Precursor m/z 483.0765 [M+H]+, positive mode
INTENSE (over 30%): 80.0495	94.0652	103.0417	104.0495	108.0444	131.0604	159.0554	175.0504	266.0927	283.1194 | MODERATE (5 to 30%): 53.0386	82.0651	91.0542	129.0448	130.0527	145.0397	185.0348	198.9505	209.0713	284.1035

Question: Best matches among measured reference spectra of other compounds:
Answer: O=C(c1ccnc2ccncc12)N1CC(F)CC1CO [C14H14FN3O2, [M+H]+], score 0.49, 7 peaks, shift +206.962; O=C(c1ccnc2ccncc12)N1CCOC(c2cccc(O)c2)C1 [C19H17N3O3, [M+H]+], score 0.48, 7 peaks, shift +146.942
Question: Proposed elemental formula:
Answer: C21H19BrN6O3
Question: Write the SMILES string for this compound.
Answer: NC(=O)c1nn(CC(=O)N2C(C(=O)Nc3cccc(Br)n3)CC3CC32)c2ccccc12
Question: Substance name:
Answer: Complement factor D-IN-1
Question: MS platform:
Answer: Orbitrap ID-X, MSn scans merged into one pseudo-MS2
Question: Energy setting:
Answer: merged NCE 20/30/40/60
